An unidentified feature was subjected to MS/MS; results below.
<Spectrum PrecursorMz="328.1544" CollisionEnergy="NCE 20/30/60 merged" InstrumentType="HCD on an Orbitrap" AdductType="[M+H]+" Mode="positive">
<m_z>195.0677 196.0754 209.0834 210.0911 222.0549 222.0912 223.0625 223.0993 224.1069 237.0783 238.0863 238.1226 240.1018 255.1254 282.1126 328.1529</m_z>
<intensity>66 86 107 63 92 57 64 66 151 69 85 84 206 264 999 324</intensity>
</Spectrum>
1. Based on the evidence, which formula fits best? C19H21NO4
2. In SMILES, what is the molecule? CCOC(=O)c1c(C)n(CCO)c2c1cc(OC)c1ccccc12
